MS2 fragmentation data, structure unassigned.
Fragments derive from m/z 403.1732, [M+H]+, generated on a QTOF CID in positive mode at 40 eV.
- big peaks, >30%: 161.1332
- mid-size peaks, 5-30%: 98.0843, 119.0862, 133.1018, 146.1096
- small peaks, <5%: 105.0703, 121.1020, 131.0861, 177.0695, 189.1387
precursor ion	C18H31N2O4S2+
fragments	177.0695 C6H13N2O2S+, 161.1332 C12H17+, 146.1096 C11H14+, 105.0703 C8H9+, 98.0843 C5H10N2+
formula	C18H30N2O4S2
smiles	O=S(C)(=O)N1CCCN(S(=O)(=O)c2c(C)cc(C(C)(C)C)cc2C)CC1
